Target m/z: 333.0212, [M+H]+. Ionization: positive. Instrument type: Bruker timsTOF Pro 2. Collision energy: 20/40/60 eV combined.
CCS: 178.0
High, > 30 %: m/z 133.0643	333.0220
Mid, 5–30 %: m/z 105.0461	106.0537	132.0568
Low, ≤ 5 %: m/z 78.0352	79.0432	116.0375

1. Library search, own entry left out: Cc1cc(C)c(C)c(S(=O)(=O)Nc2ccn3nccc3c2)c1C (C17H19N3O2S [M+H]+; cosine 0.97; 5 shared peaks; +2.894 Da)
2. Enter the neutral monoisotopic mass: 332.0135
3. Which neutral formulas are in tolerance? C14H9ClN4O2S (+1.4 ppm), C15HF5N4 (+5.4 ppm), C10H9ClN4O7 (-6.2 ppm), C8H9Cl2F3N6O (-8.4 ppm), C13H6FN4O4P (+8.6 ppm); 118 CHNOPSFCl formulas within 10 ppm
4. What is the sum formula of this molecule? C14H9ClN4O2S
5. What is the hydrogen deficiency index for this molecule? 12
6. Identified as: 2-chloro-4-cyano-N-(1H-indazol-4-yl)benzene-1-sulfonamide
7. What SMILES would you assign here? N#Cc1ccc(S(=O)(=O)Nc2cccc3[nH]ncc23)c(Cl)c1
